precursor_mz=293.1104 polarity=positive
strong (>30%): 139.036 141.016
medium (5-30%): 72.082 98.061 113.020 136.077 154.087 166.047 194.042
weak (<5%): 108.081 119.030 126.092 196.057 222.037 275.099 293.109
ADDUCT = [M+H]+
NEUTRAL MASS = 292.1023
CANDIDATE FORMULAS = C15H14F2N2O2 (+2.7 ppm), C15H17FN2OS (-4.9 ppm), C10H17FN4O3S (+8.8 ppm); 37 CHNOPSFCl formulas within 10 ppm
FORMULA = C15H14F2N2O2
PRECURSOR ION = C15H15F2N2O2+
FRAGMENTS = 194.042 C10H6F2NO+, 166.047 C9H6F2N+, 113.020 C6H3F2+, 98.061 C5H8NO+, 72.082 C4H10N+
SMILES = O=C(Cc1coc(-c2ccc(F)c(F)c2)n1)N1CCCC1
INSTRUMENT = Bruker timsTOF Pro 2
COLLISION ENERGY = 40 eV
CCS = 164.7
